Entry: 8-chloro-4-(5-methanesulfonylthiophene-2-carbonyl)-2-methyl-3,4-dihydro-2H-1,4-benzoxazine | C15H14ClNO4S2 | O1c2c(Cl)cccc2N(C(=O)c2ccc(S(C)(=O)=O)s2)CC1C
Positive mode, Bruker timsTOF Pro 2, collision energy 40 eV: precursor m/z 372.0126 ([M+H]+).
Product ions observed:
97.9829,26
125.9776,5
126.9856,17
154.0053,2
188.9681,100
Ion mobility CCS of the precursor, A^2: 183.4
